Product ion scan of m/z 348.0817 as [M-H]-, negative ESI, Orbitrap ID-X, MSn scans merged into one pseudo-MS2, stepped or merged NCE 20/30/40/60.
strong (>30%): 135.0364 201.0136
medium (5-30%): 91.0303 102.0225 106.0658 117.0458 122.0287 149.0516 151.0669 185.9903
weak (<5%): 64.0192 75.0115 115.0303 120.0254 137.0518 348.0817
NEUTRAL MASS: 349.0896
FORMULA: C16H16FN3O3S
PRECURSOR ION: C16H15FN3O3S-
SMILES: c1(C)ccccc1NC(=O)CN1c2cc(F)ccc2N(C)S1(=O)=O
